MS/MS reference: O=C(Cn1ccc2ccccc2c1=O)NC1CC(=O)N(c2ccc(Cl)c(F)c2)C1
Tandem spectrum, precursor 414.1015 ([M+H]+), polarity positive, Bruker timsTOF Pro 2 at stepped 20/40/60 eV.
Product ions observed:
+++ [above 30% of base peak] at m/z 128.050 [C9H6N+] / 158.060 [C10H8NO+] / 186.055 [C11H8NO2+].
+ [below 5%] at m/z 146.060 [C9H8NO+].
